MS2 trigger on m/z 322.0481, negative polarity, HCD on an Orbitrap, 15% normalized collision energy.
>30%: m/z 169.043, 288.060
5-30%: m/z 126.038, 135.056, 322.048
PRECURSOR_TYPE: [M-H]-
Neutral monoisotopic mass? 323.0562
Formulas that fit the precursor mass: C9H14F5N3S2 (+1.4 ppm), C13H16ClF2NO2S (-1.4 ppm), C14H14FN3OS2 (-2.6 ppm), C12H5F4N7 (+3.5 ppm); 40 CHNOPSFCl formulas within 5 ppm
From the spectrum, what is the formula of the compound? C14H14FN3OS2
Which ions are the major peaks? 169.043 C7H9N2OS-, 126.038 C6H8NS-
Candidate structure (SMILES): Cc1sc(NC(=S)Nc2ccc(F)cc2)c(C(N)=O)c1C
